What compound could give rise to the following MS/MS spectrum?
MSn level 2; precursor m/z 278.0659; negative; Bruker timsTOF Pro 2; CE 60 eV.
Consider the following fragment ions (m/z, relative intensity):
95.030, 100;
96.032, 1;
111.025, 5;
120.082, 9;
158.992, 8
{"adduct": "[M-H]-", "formula": "C14H14FNO2S", "smiles": "Cc1cccc(C)c1NS(=O)(=O)c1ccc(F)cc1"}
